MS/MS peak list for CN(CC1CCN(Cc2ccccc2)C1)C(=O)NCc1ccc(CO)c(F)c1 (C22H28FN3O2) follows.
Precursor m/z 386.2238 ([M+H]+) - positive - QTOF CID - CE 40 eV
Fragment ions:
{82.066, 0.03}; {84.082, 0.03}; {91.055, 1.00}; {96.082, 0.03}; {111.061, 0.04}; {139.056, 0.03}; {160.113, 0.08}; {172.113, 0.16}; {174.129, 0.68}; {205.171, 1.00}
